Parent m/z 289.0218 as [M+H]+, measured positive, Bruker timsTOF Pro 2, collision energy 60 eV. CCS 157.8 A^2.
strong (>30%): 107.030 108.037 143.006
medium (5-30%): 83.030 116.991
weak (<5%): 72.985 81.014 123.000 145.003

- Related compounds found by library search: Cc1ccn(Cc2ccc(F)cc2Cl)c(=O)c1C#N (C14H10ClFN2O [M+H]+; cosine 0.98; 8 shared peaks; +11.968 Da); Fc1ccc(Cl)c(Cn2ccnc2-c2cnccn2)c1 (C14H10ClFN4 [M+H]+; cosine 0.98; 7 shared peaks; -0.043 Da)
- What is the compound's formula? C11H10ClFN2O2S
- Substructures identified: sulfone, benzene ring, imidazole, aryl fluoride, aryl chloride
- Write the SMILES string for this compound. CS(=O)(=O)c1nccn1Cc1cc(Cl)ccc1F
